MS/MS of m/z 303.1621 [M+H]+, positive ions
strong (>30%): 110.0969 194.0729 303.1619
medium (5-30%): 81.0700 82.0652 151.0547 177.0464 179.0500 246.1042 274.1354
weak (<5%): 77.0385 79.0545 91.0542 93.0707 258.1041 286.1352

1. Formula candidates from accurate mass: C16H19FN4O (+1.8 ppm), C15H24ClFN2O (-4.3 ppm), C15H23FO5 (+6.2 ppm); 25 CHNOPSFCl formulas within 10 ppm
2. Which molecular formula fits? C16H19FN4O
3. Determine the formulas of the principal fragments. 274.1354 C15H17FN3O+, 194.0729 C9H9FN3O+, 177.0464 C9H6FN2O+, 110.0969 C7H12N+, 82.0652 C5H8N+
4. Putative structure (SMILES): COc1ccc2c(NC3CCNC34CCC4)ncnc2c1F
5. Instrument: Bruker timsTOF Pro 2
6. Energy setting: stepped 20/40/60 eV
7. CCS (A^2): 170.0
